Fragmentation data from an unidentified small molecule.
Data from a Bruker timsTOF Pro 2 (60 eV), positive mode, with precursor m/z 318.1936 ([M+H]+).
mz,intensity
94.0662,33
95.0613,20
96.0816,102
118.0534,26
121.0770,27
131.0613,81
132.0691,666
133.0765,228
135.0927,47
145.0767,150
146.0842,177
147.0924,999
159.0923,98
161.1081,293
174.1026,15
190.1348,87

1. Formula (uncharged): C16H23N5O2
2. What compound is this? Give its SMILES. Cc1ccnc(C2CCN(CC(=O)N3CCNC(=O)C3)CC2)n1
